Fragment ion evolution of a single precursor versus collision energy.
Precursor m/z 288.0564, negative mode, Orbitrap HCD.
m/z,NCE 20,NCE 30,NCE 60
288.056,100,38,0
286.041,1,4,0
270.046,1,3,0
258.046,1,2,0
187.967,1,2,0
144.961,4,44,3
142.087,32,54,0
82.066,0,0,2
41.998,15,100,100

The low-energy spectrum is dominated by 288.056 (C13H16Cl2NO2-), the high-energy spectrum by 41.998 (CNO-).
{"adduct": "[M-H]-", "fragments": "144.961 C6H3Cl2-; 142.087 C7H12NO2-; 41.998 CNO-", "formula": "C13H17Cl2NO2", "smiles": "CC(C)CC(CO)NC(=O)c1cc(Cl)cc(Cl)c1"}
